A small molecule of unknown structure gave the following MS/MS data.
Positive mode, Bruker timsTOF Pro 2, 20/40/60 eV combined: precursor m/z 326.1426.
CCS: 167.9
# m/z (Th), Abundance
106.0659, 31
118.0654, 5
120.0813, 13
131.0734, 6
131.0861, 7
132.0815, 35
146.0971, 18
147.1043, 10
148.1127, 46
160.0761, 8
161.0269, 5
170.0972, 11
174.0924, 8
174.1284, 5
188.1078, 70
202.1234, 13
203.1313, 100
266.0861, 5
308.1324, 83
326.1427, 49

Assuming [M+H]+, subtracting the adduct gives 326.1426 - 1.0073 = 325.1353 Da for the neutral.
Of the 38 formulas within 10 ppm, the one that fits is C16H23NO4S (+1.7 ppm, RDBE 6).
Annotated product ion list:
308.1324 C16H22NO3S+, loss of water (H2O)
203.1313 C13H17NO+, loss of C3H7O3S
202.1234 C13H16NO+, loss of C3H8O3S
188.1078 C12H14NO+, loss of C4H10O3S
148.1127 C10H14N+, loss of C6H10O4S
146.0971 C10H12N+, loss of C6H12O4S
132.0815 C9H10N+, loss of C7H14O4S
120.0813 C8H10N+, loss of C8H14O4S
106.0659 C7H8N+, loss of C9H16O4S
Identified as CC(O)CS(=O)(=O)C(C)C(=O)N1c2ccccc2CCC1C (molecular formula C16H23NO4S).
Because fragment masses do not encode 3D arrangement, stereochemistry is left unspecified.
